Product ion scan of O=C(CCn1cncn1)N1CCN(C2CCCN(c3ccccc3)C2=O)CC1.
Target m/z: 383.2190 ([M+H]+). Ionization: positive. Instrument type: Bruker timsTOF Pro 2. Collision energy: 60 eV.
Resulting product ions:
82.065/7.4; 96.081/6.4; 104.050/16.7; 106.066/12.6; 124.076/24.9; 130.066/7.9; 131.073/12.3; 138.116/7.0; 139.124/27.0; 146.097/100.0; 148.113/6.0; 193.133/24.0
